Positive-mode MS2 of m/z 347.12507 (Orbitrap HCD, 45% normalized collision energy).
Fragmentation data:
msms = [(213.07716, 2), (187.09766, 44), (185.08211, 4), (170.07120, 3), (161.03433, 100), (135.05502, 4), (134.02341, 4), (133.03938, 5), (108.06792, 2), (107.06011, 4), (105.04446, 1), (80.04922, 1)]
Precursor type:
[M+H]+
Give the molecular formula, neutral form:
C18H14N6O2
Main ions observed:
187.09766 C10H11N4+; 161.03433 C8H5N2O2+; 135.05502 C7H7N2O+; 133.03938 C7H5N2O+; 107.06011 C6H7N2+
Which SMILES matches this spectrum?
c1ccnc(Nc2ccc(NC(=O)c3cn[nH]c3-c3ccco3)cc2)n1
